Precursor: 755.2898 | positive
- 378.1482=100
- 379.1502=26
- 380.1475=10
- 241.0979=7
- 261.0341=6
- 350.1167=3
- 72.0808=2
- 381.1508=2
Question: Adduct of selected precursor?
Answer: [2M+H]+
Question: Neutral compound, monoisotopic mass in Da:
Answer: 377.1409
Question: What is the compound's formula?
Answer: C18H23N3O4S
Question: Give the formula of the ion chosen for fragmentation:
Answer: C36H47N6O8S2+
Question: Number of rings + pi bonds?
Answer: 9
Question: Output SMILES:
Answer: CCOc1ccc(NC(=O)c2cccnc2)cc1S(=O)(=O)N(CC)CC
Question: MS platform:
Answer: Bruker timsTOF Pro 2
Question: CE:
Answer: 40 eV
Question: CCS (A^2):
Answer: 272.4
